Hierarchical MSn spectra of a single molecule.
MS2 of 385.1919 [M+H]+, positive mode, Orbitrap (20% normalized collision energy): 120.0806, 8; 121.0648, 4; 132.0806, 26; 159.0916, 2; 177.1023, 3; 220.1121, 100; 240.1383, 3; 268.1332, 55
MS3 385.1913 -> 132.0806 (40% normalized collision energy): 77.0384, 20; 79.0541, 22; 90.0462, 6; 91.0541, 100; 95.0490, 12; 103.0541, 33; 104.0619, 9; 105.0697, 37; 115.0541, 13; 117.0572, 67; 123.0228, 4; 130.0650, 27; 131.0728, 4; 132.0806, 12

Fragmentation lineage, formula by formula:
C25H25N2O2+ -(C16H15NO2)-> C9H10N+
{"formula": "C25H24N2O2", "smiles": "C(=O)(COc1cccc(C)c1)NCC(c1ccccc1)c1c[nH]c2ccccc12"}
